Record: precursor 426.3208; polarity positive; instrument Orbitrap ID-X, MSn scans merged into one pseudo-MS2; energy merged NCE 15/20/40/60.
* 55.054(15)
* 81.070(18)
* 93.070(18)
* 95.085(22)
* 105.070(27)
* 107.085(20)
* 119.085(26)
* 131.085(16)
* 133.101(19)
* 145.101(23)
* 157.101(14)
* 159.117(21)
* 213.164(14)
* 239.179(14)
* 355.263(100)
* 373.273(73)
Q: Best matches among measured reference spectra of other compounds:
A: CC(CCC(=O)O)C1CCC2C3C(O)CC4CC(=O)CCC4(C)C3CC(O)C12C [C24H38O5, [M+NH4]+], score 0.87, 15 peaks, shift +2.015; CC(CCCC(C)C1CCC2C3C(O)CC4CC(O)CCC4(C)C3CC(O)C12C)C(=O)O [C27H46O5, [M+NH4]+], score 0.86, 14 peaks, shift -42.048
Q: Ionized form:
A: [M+NH4]+
Q: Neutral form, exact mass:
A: 408.2876
Q: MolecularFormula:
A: C24H40O5
Q: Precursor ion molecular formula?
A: C24H44NO5+
Q: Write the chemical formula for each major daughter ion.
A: 373.273 C24H37O3+; 355.263 C24H35O2+; 105.070 C8H9+
Q: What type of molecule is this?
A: Lipids and lipid-like molecules > Steroids and steroid derivatives > Bile acids, alcohols and derivatives
Q: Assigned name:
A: cholic acid
Q: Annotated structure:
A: CC(CCC(=O)O)C1CCC2C3C(O)CC4CC(O)CCC4(C)C3CC(O)C12C
